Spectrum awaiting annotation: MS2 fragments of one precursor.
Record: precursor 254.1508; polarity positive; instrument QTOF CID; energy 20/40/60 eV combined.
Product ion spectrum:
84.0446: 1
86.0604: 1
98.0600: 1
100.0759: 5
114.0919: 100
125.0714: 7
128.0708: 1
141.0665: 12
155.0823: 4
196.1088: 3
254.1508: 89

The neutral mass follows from [M+H]+ as 254.1508 - 1.0073 = 253.1435 Da.
Mass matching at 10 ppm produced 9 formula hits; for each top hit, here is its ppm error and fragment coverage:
C9H20FN3O4 -1.0 ppm, 78%
C10H24NO4P -3.0 ppm, 78%
C12H19N3O3 +3.5 ppm, 100%
C7H20ClN7O +6.9 ppm, 80%
C9H23N3O3S -9.8 ppm, 78%
Chosen: C12H19N3O3. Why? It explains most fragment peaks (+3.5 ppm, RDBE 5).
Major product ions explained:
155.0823 C7H11N2O2+, loss of C5H9NO
141.0665 C6H9N2O2+, loss of C6H11NO
125.0714 C6H9N2O+, loss of C6H11NO2
114.0919 C6H12NO+, loss of C6H8N2O2
100.0759 C5H10NO+, loss of C7H10N2O2; methylene-morpholinium
Fragment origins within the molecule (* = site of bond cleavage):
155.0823 *Cc1cc(=O)n(C)c(=O)n1C
141.0665 *c1cc(=O)n(C)c(=O)n1C
114.0919 *CN1CCOCC1C
100.0759 *N1CCOCC1C
The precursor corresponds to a C12H19N3O3 species with structure CC1COCCN1Cc1cc(=O)n(C)c(=O)n1C.
